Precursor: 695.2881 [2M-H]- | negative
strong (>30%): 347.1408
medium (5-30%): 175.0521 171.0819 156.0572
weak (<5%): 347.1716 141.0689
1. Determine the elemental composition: C21H20N2O3
2. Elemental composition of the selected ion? C42H39N4O6-
3. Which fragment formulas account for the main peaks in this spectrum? 347.1408 C21H19N2O3-, 175.0521 C9H7N2O2-, 171.0819 C12H11O-
4. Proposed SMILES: c12cc(OC)ccc1cccc2CC(=O)Nc1ccc(C(N)=O)c(C)c1
5. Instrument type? Bruker timsTOF Pro 2
6. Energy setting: stepped 20/40/60 eV
7. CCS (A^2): 256.7
